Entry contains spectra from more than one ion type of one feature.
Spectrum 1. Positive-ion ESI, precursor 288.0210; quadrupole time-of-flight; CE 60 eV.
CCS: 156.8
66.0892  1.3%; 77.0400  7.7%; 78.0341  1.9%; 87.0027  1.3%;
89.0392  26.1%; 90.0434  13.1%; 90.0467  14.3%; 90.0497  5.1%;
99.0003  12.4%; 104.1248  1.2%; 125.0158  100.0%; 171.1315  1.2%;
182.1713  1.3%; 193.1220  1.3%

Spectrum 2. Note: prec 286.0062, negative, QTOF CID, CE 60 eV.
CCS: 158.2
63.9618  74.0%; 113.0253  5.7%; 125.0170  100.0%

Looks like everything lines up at 287.0137 from 288.0210 as [M+H]+; 287.0135 from 286.0062 as [M-H]- neutral.
Molecular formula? C10H10ClN3O3S
Q: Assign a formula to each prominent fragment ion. from the [M-H]- precursor, 125.0170 C7H6Cl-, 63.9618 O2S-
Assigned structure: Cn1c(O)nnc1S(=O)(=O)Cc1ccc(Cl)cc1
